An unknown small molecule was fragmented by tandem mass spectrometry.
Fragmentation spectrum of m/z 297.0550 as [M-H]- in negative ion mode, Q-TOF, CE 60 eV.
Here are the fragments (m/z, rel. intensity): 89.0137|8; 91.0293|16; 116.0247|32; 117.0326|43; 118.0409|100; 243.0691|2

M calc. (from [M-H]-): 297.0550 + 1.0073 = 298.0623 Da
Elemental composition C15H11ClN4O (+0.5 ppm, RDBE 12), picked from 61 formulas within 10 ppm.
Observed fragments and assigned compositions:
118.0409 C6H4N3-, loss of C9H6ClNO
116.0247 C6H2N3-, loss of C9H8ClNO
Assign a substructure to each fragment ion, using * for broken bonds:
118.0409 *c1ccnc2[nH]cnc12
116.0247 *c1ccnc2[nH]cnc12
The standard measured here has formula C15H11ClN4O and structure O=C(c1ccnc2[nH]cnc12)N1CCc2c(Cl)cccc21.
